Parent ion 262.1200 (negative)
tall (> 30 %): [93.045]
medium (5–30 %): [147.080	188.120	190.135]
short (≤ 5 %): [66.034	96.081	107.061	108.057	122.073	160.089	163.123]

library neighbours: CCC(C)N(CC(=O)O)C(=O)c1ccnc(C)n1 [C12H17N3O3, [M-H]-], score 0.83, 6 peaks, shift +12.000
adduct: [M-H]-
formula: C13H17N3O3
precursor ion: C13H16N3O3-
fragments: 190.135 C11H16N3-, 188.120 C11H14N3-, 93.045 C5H5N2-
groups: carboxylic acid; amide; pyrimidine
smiles: Cc1nccc(C(=O)N2CCCCCC2C(=O)O)n1
name: 1-(2-methylpyrimidine-4-carbonyl)azepane-2-carboxylic acid
instrument: Bruker timsTOF Pro 2
collision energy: 40 eV
ccs: 260.7
